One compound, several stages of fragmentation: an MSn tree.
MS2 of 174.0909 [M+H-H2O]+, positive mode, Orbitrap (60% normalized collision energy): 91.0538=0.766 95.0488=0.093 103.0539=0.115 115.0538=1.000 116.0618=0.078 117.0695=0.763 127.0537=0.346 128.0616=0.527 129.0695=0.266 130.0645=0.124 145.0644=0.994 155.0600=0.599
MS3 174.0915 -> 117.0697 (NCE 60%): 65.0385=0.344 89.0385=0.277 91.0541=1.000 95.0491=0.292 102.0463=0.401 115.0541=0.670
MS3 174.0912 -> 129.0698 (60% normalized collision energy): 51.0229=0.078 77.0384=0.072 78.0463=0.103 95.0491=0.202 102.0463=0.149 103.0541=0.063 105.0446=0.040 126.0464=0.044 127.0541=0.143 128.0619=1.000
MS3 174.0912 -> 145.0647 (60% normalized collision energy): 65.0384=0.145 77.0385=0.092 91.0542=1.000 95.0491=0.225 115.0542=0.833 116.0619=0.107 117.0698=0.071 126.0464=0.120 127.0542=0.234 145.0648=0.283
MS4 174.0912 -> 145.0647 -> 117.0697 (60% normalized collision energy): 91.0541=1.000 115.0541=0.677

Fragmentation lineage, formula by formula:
C11H12NO+ -(C2H3NO)-> C9H9+
C11H12NO+ -(CH3NO)-> C10H9+
C11H12NO+ -(CH3N)-> C10H9O+ -(CO)-> C9H9+
- From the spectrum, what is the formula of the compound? C11H13NO2
- Assigned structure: O=C(O)C1CNCC1c1ccccc1
